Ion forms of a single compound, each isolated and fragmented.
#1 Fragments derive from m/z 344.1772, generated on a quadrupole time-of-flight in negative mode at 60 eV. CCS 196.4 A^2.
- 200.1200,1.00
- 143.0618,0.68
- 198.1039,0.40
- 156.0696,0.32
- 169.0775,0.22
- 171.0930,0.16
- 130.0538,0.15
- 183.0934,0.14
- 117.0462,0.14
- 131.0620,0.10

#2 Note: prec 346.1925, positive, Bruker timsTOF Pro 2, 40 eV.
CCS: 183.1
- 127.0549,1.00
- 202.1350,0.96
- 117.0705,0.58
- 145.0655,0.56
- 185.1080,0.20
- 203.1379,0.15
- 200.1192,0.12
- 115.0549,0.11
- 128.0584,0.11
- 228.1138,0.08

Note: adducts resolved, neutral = 345.1845 from 344.1772 as [M-H]-; 345.1852 from 346.1925 as [M+H]+.
Question: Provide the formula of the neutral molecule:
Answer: C22H23N3O
Question: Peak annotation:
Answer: from the [M+H]+ precursor, 202.1350 C12H16N3+; 185.1080 C12H13N2+; 145.0655 C10H9O+; 127.0549 C10H7+; 117.0705 C9H9+
Question: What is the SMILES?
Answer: C1CN(C(=O)C2CC2c2ccccc2)CCC1c1nc2ccccc2[nH]1
Question: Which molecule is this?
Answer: 2-[1-(2-phenylcyclopropanecarbonyl)piperidin-4-yl]-1H-1,3-benzodiazole
